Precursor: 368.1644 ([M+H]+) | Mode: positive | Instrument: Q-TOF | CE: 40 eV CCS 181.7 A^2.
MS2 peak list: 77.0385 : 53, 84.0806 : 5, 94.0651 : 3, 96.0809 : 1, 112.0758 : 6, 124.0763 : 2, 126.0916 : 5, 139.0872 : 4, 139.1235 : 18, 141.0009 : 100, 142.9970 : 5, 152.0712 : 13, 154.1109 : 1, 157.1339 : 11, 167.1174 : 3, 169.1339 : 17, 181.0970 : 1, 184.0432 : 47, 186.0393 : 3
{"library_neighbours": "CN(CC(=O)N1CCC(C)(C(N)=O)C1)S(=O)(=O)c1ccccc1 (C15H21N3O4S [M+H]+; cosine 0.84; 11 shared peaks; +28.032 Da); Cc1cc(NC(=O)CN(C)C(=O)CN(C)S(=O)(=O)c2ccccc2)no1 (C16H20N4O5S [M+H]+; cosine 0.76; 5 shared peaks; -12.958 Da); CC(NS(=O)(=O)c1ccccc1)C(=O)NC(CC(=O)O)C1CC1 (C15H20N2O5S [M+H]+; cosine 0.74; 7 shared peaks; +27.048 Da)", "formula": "C17H25N3O4S", "fragments": "184.0432 C8H10NO2S+; 169.1339 C9H17N2O+; 141.0009 C6H5O2S+; 139.1235 C8H15N2+; 77.0385 C6H5+", "diagnostic_ions": "84.0806 = tetrahydropyridinium (piperidine type), 77.0385 = phenyl", "rdbe": "7", "smiles": "CCNC(=O)C1CCCN(C(=O)CN(C)S(=O)(=O)c2ccccc2)C1"}
